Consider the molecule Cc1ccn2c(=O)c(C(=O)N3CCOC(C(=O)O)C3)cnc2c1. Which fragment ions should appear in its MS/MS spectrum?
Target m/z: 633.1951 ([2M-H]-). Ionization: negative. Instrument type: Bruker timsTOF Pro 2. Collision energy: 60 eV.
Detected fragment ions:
(159.0563,100) = C9H7N2O-;
(272.1050,85) = C14H14N3O3-;
(131.0615,70) = C8H7N2-;
(228.0783,58) = C12H10N3O2-;
(228.1144,56) = C13H14N3O-;
(316.0952,53) = C15H14N3O5-;
(130.0511,39) = C5H8NO3-;
(242.0935,15) = C13H12N3O2-;
(198.1037,12) = C12H12N3-;
(202.0987,8) = C11H12N3O-;
(107.0620,8);
(145.0765,7) = C9H9N2-
Ion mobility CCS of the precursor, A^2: 227.5
